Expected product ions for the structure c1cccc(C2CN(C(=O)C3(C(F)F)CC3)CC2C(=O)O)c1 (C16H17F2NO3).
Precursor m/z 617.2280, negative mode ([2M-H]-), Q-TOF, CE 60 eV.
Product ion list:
strong (>30%): 117.0715 [C9H9-] 134.0419 [C5H6F2NO-]
medium (5-30%): 308.1103 [C16H16F2NO3-] 264.1206 [C15H16F2NO-]
CCS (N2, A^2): 240.1
